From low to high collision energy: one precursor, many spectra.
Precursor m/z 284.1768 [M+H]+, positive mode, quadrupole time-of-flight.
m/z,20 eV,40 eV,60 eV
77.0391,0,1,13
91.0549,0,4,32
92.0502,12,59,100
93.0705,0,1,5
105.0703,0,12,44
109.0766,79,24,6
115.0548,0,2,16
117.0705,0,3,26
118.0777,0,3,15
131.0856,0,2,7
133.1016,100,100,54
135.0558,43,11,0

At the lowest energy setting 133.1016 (C10H13+) is the base peak; at the highest, 92.0502 (C6H6N+) is.
1. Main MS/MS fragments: 135.0558 C7H7N2O+, 133.1016 C10H13+, 118.0777 C9H10+, 117.0705 C9H9+, 115.0548 C9H7+, 109.0766 C6H9N2+, 105.0703 C8H9+, 92.0502 C6H6N+
2. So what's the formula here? C17H21N3O
3. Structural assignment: Cc1cc(C)c(CNC(=O)NCc2ccccn2)c(C)c1
